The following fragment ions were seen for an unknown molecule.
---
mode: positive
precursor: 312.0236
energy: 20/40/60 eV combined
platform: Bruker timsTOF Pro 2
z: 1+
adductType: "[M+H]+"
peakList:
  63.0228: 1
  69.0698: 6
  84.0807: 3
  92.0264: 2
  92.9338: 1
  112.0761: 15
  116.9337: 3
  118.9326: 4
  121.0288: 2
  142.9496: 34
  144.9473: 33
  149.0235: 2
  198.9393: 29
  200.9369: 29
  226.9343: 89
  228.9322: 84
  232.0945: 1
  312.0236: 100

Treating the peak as [M+H]+ leaves a neutral of 312.0236 - 1.0073 = 311.0163 Da.
Allowing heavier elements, C13H14BrNO3 fits at +2.0 ppm (RDBE 7).
Subformula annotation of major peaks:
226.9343 C8H4BrO3+, loss of piperidine (C5H11N)
198.9393 C7H4BrO2+, loss of C6H11NO
142.9496 C5H4Br+, loss of C8H11NO3
112.0761 C6H10NO+, loss of C7H5BrO2
69.0698 C5H9+, loss of C8H6BrNO3
The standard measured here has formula C13H14BrNO3 and structure O=C(c1cc(Br)c2c(c1)OCO2)N1CCCCC1.
